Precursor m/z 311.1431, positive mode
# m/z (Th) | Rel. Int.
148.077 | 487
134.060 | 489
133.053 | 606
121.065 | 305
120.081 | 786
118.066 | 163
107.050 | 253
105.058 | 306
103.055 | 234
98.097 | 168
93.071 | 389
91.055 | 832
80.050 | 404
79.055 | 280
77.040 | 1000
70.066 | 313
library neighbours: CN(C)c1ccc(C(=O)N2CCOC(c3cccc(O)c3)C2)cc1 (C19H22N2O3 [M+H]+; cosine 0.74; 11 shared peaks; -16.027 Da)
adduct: [M+H]+
formula: C15H22N2O3S
diagnostic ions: 77.040 = phenyl; 70.066 = pyrrolinium (proline/pyrrolidine immonium)
smiles: Cc1ccc2c(c1)OCCN2S(=O)(=O)CCN1CCCC1
instrument: Bruker timsTOF Pro 2
collision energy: 60 eV
ccs: 167.7
